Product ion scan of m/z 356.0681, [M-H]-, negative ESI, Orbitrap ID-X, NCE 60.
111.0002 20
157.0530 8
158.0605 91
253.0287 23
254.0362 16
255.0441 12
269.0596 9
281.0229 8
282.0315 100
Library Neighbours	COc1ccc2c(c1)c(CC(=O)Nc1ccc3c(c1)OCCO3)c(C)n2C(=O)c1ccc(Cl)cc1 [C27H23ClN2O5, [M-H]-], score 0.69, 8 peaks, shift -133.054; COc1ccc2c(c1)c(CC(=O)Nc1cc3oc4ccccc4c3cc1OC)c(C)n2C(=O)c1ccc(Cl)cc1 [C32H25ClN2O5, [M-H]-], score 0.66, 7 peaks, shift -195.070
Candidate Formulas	C14H16ClF4NO3 (-0.3 ppm), C13H8F5N7 (-2.1 ppm), C17H18ClF2NOS (-3.3 ppm), C11H17ClF5NO4 (-3.5 ppm), C19H16ClNO4 (-3.9 ppm); 60 CHNOPSFCl formulas within 5 ppm
Formula	C19H16ClNO4
Fragments	282.0315 C16H9ClNO2-; 158.0605 C10H8NO-; 111.0002 C6H4Cl-
Rdbe	12
Name	indomethacin
Smiles	COc1ccc2c(c1)c(CC(=O)O)c(C)n2C(=O)c1ccc(Cl)cc1
Reported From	Penicillium purpurogenum, Penicillium chrysogenum
